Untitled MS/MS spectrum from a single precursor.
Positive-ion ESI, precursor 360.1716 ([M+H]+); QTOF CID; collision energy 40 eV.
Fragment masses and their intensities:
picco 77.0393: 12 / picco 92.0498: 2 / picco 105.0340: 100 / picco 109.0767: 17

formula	C22H21N3O2
groups	amide, benzene ring, pyridine
smiles	O=C(NC(Cc1ccccc1)C(=O)NCc1cccnc1)c1ccccc1
